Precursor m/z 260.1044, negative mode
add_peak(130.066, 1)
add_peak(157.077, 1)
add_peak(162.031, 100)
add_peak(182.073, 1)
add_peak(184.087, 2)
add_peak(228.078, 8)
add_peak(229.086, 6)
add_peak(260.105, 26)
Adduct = [M-H]-
Candidate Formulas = C13H15N3O3 (+1.3 ppm), C11H17F2N3S (+2.1 ppm), C10H16FN3O4 (-3.1 ppm), C11H20NO4P (-5.0 ppm), C8H15F4N3O2 (+6.3 ppm); 15 CHNOPSFCl formulas within 10 ppm
Formula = C13H15N3O3
Fragments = 229.086 C12H11N3O2-, 228.078 C12H10N3O2-, 162.031 C7H4N3O2-
Neutral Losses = CH4O (methanol) to 228.078
Smiles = COCC(C)=CCn1c(-c2ccncc2)noc1=O
Instrument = Bruker timsTOF Pro 2
Collision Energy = 20 eV
Ccs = 171.2
